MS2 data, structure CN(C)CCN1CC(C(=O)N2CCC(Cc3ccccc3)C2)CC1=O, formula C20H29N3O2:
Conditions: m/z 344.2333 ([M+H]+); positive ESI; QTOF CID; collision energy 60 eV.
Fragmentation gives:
82.066  343 = C5H8N+
91.055  204 = C7H7+
105.070  21 = C8H9+
110.061  999 = C6H8NO+
115.055  25 = C9H7+
117.070  83 = C9H9+
129.070  22 = C10H9+
130.078  26 = C10H10+
131.086  85 = C10H11+
143.087  26 = C11H11+
145.102  91 = C11H13+
162.128  80 = C11H16N+
174.128  48 = C12H16N+
216.138  35 = C14H18NO+
Collision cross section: 186.8
